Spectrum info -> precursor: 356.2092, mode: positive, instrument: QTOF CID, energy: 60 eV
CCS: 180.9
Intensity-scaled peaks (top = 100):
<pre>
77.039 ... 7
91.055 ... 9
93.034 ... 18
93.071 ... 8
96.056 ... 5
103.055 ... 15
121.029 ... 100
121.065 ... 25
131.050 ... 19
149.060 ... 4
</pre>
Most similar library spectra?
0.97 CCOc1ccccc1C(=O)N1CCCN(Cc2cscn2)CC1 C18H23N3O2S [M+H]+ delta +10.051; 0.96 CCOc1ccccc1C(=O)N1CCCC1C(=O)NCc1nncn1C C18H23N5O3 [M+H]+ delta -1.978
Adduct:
[M+H]+
Candidate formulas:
C13H31Cl2N7 (+0.3 ppm), C19H25N5O2 (+3.1 ppm), C16H29N5O2S (-6.4 ppm), C16H26F5N3 (-7.8 ppm), C13H30FN5O3S (-9.6 ppm); 33 CHNOPSFCl formulas within 10 ppm
Which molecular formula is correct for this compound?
C19H25N5O2
Elemental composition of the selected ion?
C19H26N5O2+
Which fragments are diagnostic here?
77.039 = phenyl
SMILES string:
CCOc1ccccc1C(=O)N1CCC(N(C)Cc2nccc(N)n2)C1
